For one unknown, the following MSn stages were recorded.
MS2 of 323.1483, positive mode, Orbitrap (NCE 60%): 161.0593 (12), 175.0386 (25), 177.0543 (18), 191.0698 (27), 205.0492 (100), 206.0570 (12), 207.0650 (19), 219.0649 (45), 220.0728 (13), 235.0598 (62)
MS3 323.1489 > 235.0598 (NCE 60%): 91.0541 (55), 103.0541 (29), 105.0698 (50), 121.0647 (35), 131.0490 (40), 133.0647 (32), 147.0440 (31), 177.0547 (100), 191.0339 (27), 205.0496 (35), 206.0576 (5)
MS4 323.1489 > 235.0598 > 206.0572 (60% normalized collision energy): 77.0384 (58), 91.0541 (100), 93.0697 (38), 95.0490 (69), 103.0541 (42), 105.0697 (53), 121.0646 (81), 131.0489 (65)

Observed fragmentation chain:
C17H23O6+ -(C5H12O)-> C12H11O5+ -(CHO)-> C11H10O4+
1. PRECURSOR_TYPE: [M+H]+
2. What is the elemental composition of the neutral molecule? C17H22O6
3. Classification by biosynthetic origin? Shikimates and Phenylpropanoids > Coumarins
4. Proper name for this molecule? 6-[(2S)-2-hydroxy-3-methoxy-3-methylbutyl]-5,7-dimethoxychromen-2-one
5. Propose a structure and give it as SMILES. CC(C)(OC)C(O)Cc1c(OC)cc2oc(=O)ccc2c1OC
6. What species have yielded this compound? Toddalia asiatica
